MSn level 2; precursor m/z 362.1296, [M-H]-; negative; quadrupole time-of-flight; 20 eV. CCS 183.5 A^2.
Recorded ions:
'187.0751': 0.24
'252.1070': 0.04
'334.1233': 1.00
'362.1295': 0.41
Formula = C16H21N5O3S
Smiles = O=C(Cn1cnnn1)Nc1cccc(CS(=O)(=O)C2CCCCC2)c1
